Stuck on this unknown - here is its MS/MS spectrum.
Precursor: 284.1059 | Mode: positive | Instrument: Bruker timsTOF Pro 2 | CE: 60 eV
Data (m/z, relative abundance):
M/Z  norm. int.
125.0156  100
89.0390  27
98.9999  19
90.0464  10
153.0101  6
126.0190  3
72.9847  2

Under [M+H]+, neutral M equals 284.1059 - 1.0073 = 283.0986 Da.
Of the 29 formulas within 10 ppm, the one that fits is C14H18ClNO3 (+3.9 ppm, RDBE 6).
Assigned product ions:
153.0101 C8H6ClO+, loss of C6H13NO2
125.0156 C7H6Cl+, loss of C7H13NO3; chlorobenzyl
90.0464 C7H6+, loss of C7H13ClNO3
89.0390 C7H5+, loss of C7H14ClNO3
Correct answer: COC1CC(CO)N(C(=O)c2cc(Cl)ccc2C)C1 with formula C14H18ClNO3
